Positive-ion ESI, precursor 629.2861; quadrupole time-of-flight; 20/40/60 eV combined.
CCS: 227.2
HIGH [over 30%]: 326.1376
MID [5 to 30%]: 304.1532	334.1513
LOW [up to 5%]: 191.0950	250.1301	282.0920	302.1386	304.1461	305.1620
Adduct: [2M+Na]+
Formula: C17H21NO4
Fragments: 191.0950 C11H13NO2+
Smiles: COC1(C(=O)O)CCN(C(=O)C2CCc3ccccc3C2)C1
